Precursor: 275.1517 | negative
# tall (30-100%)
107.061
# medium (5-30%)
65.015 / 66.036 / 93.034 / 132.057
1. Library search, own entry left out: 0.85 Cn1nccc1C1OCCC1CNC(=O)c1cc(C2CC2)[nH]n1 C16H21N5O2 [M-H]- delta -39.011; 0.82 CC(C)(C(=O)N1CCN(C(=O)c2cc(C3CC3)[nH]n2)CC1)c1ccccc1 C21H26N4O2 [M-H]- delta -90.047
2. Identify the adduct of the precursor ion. [M-H]-
3. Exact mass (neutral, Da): 276.1586
4. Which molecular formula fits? C14H20N4O2
5. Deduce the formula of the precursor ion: C14H19N4O2-
6. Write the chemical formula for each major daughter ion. 132.057 C7H6N3-, 107.061 C6H7N2-, 93.034 C6H5O-, 66.036 C4H4N-, 65.015 C3HN2-
7. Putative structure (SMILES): NC(=O)CC1CCCCN1C(=O)c1cc(C2CC2)[nH]n1
8. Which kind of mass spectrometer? Bruker timsTOF Pro 2
9. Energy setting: 60 eV
10. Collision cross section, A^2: 179.3
